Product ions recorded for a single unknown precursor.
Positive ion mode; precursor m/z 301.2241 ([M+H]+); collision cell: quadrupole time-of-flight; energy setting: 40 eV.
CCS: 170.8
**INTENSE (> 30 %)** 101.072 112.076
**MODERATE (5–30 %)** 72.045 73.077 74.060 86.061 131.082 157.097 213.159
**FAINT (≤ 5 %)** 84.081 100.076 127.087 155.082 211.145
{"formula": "C14H28N4O3", "smiles": "CN(CC(N)=O)CC1CN(CC(=O)NC(C)(C)C)CCO1"}
